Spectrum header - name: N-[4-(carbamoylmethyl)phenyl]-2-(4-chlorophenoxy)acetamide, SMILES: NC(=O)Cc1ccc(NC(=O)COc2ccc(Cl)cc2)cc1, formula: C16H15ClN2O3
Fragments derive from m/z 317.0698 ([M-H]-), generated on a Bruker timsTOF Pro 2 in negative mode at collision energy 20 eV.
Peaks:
Mass RA ion
126.9952 47 C6H4ClO-
149.0719 2 C8H9N2O-
150.0567 10 C8H8NO2-
259.0649 100
274.0645 9 C15H13ClNO2-
317.0708 50 C16H14ClN2O3-
